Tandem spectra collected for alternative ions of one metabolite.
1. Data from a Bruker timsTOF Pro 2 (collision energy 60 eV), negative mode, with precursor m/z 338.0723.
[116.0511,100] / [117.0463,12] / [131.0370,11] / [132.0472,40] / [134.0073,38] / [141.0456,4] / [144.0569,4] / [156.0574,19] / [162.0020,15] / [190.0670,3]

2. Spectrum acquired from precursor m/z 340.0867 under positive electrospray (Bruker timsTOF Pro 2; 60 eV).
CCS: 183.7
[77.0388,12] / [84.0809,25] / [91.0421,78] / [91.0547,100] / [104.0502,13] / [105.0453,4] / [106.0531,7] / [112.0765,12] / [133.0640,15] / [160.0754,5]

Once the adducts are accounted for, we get 339.0796 from 338.0723 as [M-H]-, 339.0794 from 340.0867 as [M+H]+.
formula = C16H13N5O2S
fragments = from the [M-H]- precursor, 162.0020 C8H4NOS-, 144.0569 C8H6N3-, 134.0073 C7H4NS-, 116.0511 C8H6N-
smiles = Cc1cc(C#N)ccc1S(=O)(=O)Nc1ncn(-c2ccccc2)n1
